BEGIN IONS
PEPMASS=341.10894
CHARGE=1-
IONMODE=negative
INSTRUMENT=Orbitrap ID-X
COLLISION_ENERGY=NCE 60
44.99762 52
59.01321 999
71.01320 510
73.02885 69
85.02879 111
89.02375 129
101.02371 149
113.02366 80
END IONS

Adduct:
[M-H]-
Possible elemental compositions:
C12H22O11 (0.0 ppm), C24H19Cl (-3.8 ppm), C16H20ClFN2O3 (+4.6 ppm), C12H24FN2O4PS (-4.8 ppm); 35 CHNOPSFCl formulas within 5 ppm
Empirical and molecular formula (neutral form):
C12H22O11
Anything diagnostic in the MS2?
59.01321 = acetate or sugar cross-ring ion
Which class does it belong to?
Organic oxygen compounds > Organooxygen compounds
Compound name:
melibiose
SMILES:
OCC1OC(OCC2OC(O)C(O)C(O)C2O)C(O)C(O)C1O
Producer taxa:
Escherichia coli, Homo sapiens, among others
